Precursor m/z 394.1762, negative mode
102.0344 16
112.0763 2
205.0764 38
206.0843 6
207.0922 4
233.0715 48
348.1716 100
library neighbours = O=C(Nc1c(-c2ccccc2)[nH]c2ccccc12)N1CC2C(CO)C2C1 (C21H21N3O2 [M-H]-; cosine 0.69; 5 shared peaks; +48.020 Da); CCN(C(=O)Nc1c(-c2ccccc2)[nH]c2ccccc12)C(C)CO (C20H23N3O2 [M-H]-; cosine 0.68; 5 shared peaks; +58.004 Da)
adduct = [M+HCOO]-
formula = C21H23N3O2
fragments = 348.1716 C21H22N3O2-, 233.0715 C15H9N2O-, 207.0922 C14H11N2-, 206.0843 C14H10N2-, 205.0764 C14H9N2-
smiles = CC1CCC(O)CN1C(=O)Nc1c(-c2ccccc2)[nH]c2ccccc12
instrument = Orbitrap ID-X, MSn scans merged into one pseudo-MS2
collision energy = merged NCE 15/20/40/60
